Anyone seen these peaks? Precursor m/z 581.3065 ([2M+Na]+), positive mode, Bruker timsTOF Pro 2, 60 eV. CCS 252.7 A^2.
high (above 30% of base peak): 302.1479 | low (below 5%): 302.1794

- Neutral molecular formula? C14H21N3O3
- Write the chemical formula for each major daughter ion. 302.1479 C14H21N3NaO3+
